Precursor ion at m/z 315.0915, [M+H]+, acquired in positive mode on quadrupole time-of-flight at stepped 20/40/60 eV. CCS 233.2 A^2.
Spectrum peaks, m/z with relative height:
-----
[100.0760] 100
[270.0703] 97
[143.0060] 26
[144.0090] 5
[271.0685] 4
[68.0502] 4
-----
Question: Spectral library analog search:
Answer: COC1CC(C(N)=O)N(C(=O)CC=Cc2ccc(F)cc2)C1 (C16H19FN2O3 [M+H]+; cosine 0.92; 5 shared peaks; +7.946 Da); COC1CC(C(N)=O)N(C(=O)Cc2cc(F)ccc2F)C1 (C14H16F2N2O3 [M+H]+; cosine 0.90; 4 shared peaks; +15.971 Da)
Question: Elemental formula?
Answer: C14H16ClFN2O3
Question: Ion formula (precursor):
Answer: C14H17ClFN2O3+
Question: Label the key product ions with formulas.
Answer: 270.0703 C13H14ClFNO2+; 143.0060 C7H5ClF+; 100.0760 C5H10NO+; 68.0502 C4H6N+
Question: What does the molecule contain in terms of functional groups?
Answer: amide; methoxy; benzene ring; pyrrolidine; aryl fluoride; aryl chloride
Question: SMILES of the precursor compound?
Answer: COC1CC(C(N)=O)N(C(=O)Cc2c(F)cccc2Cl)C1
